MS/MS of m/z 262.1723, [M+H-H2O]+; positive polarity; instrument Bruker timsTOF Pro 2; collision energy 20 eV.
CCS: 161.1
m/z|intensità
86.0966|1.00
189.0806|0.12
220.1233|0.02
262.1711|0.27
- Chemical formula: C15H22FN3O
- What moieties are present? amide, tertiary amine, aniline nitrogen, benzene ring, aryl fluoride
- Compound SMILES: CC(C)N(C)CC(=O)Nc1c(F)cccc1NC1CC1
- Known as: N-[2-(cyclopropylamino)-6-fluorophenyl]-2-[methyl(propan-2-yl)amino]acetamide
